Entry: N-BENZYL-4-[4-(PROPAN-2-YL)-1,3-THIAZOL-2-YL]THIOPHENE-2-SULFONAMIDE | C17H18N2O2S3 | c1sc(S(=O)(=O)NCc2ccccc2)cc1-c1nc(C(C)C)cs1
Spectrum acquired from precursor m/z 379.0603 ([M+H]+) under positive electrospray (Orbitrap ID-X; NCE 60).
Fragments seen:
| MZ | Relative intensity | Ion |
| ---: | ---: | ---: |
| 91.0541 | 100 | C7H7+ |
| 152.0527 | 6 |  |
| 176.0529 | 7 |  |
| 194.0092 | 32 | C9H8NS2+ |
| 195.0170 | 10 | C9H9NS2+ |
| 208.0250 | 24 | C10H10NS2+ |
| 209.0327 | 20 | C10H11NS2+ |
| 210.0406 | 28 | C10H12NS2+ |
